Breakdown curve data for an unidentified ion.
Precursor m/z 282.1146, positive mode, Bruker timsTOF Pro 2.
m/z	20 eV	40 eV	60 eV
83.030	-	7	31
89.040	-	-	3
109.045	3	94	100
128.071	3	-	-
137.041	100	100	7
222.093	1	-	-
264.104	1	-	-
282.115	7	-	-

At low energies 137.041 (C8H6FO+) dominates the spectrum; 109.045 (C7H6F+) does so at high energies.
ADDUCT	[M+H]+
FORMULA	C14H16FNO4
SMILES	Cc1ccc(F)cc1C(=O)N1CCOC(CC(=O)O)C1
NAME	2-[4-(5-fluoro-2-methylbenzoyl)morpholin-2-yl]acetic acid
